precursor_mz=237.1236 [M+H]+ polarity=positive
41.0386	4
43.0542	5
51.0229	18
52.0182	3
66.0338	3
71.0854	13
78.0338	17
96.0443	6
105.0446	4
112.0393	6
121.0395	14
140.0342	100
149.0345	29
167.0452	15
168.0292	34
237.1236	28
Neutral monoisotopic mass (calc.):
236.1161
Write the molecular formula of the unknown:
C12H16N2O3
Identify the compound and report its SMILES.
CC(C)(C)CNC(=O)c1ccc(C(=O)O)cn1
Which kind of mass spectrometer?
Orbitrap ID-X, MSn scans merged into one pseudo-MS2
Which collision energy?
NCE 20/30/40/60 merged
